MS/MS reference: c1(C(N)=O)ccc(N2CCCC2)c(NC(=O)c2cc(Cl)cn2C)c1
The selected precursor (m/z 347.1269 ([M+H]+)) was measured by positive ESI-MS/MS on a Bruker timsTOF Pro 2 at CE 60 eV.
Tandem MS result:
142.006 100 C6H5ClNO+
114.011 45 C5H5ClN+
87.000 26
78.034 17 C5H4N+
162.067 10 C8H8N3O+
119.061 7 C7H7N2+
190.062 3 C9H8N3O2+
128.026 3
111.995 2 C5H3ClN+
